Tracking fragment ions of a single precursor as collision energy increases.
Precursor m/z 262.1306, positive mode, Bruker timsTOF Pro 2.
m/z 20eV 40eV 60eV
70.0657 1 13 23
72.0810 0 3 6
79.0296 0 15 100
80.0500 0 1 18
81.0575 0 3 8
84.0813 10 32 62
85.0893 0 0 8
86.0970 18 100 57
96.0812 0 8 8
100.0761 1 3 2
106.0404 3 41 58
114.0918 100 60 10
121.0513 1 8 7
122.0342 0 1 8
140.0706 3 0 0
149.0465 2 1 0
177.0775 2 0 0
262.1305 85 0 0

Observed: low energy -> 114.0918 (C6H12NO+) base peak; high energy -> 79.0296 (C4H3N2+) base peak.
PRECURSOR_TYPE: [M+H]+. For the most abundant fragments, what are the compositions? 114.0918 C6H12NO+; 106.0404 C5H4N3+; 86.0970 C5H12N+; 84.0813 C5H10N+; 80.0500 C5H6N+; 79.0296 C4H3N2+; 70.0657 C4H8N+. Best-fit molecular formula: C12H15N5O2. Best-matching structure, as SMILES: CC1CN(C)CC(c2nc(-c3ccncn3)no2)O1. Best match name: (2R,6R)-2,4-dimethyl-6-[3-(pyrimidin-4-yl)-1,2,4-oxadiazol-5-yl]morpholine.
